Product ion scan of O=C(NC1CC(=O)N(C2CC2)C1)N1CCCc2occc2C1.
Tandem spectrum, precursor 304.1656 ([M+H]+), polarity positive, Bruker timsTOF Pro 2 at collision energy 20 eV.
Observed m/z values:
idx	mz	I	annotation
1	87.0557	3	C3H7N2O+
2	96.0813	8	C6H10N+
3	121.0653	16	C8H9O+
4	124.0761	100	C7H10NO+
5	136.0763	5	C8H10NO+
6	138.0916	20	C8H12NO+
7	141.1027	6	C7H13N2O+
8	164.0710	19	C9H10NO2+
9	167.0822	4	C8H11N2O2+
10	181.0974	41	C9H13N2O2+
11	205.0972	4	C11H13N2O2+
12	304.1661	27	C16H22N3O3+
CCS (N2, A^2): 171.2
